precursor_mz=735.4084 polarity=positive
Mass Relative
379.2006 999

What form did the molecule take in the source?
[2M+Na]+
Which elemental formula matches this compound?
C21H28N2O3
Instrument:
Bruker timsTOF Pro 2
Which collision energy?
stepped 20/40/60 eV
CCS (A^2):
263.1
